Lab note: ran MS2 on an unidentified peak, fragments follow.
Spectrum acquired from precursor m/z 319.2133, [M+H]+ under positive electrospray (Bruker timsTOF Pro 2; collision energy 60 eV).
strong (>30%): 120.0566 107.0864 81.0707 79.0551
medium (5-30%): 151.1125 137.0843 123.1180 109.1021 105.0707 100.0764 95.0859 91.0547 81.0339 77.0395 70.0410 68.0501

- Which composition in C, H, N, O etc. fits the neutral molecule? C17H26N4O2
- What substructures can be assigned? amide, methoxy, pyrrolidine
- Translate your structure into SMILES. COC1CC(c2ncn[nH]2)N(C(=O)C=C2CCC(C)(C)CC2)C1
